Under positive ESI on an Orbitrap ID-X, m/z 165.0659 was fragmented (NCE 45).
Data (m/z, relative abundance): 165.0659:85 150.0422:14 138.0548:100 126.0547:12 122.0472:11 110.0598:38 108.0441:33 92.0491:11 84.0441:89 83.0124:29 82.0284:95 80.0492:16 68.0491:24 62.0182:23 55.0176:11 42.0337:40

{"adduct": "[M+H]+", "formula": "C8H8N2O2", "smiles": "n1(C)ccc(OC)c(C#N)c1=O", "name": "Ricinine"}
